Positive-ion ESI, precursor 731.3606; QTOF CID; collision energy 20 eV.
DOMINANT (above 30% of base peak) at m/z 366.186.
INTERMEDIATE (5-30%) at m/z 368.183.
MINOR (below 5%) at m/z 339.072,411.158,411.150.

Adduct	[2M+H]+
Formula	C18H27N3O3S
Precursor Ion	C36H55N6O6S2+
Rdbe	7
